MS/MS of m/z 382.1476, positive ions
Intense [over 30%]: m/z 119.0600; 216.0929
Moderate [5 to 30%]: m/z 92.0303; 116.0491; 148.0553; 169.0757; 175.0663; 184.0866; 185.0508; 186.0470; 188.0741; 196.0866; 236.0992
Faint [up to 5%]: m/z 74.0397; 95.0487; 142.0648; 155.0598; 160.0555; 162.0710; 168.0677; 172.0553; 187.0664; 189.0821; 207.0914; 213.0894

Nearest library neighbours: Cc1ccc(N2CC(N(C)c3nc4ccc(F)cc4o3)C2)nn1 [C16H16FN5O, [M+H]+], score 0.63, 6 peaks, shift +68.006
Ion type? [M+H]+
Based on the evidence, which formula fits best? C20H17F2N5O
Which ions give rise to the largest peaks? 236.0992 C12H12F2N3+; 216.0929 C12H11FN3+; 213.0894 C12H11N3O+; 196.0866 C12H10N3+; 186.0470 C7H6F2N3O+; 184.0866 C11H10N3+; 119.0600 C7H7N2+; 116.0491 C8H6N+
Total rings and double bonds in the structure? 14
Please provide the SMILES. Cn1ncc(NC(=O)C(c2ccccc2)n2cnc3ccccc32)c1C(F)F
MS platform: Orbitrap ID-X
Which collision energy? 60% (normalized)
